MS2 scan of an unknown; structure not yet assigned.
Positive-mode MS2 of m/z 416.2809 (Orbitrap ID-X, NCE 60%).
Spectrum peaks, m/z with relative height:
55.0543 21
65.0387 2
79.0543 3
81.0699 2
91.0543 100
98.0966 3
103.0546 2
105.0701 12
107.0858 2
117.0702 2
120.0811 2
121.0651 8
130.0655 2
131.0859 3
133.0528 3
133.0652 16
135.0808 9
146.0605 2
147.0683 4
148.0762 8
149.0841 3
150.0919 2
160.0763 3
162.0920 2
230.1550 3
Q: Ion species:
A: [M+H]+
Q: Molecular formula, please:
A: C25H37NO4
Q: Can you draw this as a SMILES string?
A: O(CCCCCCNCC(O)c1ccc(O)c(CO)c1)CCCCc1ccccc1
Q: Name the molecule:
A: salmeterol
